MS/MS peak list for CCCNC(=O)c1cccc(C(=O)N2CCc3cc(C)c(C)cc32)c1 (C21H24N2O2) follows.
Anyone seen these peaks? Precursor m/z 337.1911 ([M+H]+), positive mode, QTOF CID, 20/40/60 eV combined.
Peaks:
75.023/3  77.039/3  92.050/11  103.018/5  105.034/3  120.045/14  133.029/8  146.097/2  162.092/10  190.087/63  278.119/3  337.193/100
CCS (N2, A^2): 192.0
